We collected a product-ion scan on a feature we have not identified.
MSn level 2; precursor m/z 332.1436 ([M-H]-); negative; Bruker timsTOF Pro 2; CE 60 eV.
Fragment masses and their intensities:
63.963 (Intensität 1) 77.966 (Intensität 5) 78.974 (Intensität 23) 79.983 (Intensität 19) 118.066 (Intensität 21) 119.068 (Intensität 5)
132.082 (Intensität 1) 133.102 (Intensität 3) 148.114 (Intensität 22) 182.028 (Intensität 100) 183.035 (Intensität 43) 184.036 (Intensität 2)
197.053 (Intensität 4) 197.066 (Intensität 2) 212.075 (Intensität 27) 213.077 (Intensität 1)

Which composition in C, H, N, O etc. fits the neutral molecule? C17H23N3O2S. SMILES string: CCC(C)c1ccc(S(=O)(=O)NC(C)c2nccnc2C)cc1.
